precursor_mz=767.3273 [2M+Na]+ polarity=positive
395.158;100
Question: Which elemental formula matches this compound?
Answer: C20H24N2O5
Question: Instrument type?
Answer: Bruker timsTOF Pro 2
Question: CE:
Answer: 20/40/60 eV combined
Question: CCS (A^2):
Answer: 280.1
